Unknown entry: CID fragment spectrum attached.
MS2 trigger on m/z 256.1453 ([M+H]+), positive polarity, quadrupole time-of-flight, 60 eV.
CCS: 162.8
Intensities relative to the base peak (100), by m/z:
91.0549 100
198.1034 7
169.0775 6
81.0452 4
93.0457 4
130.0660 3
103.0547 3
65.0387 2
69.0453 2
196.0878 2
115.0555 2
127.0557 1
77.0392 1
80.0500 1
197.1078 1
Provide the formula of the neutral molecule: C15H17N3O
Assigned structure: N1(c2ccnc(Cc3ccccc3)n2)CC(CO)C1
